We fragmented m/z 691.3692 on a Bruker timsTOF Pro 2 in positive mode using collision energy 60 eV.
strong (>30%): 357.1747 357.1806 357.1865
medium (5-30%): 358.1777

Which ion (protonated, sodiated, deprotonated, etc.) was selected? [2M+Na]+
From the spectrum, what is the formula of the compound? C18H26N2O4
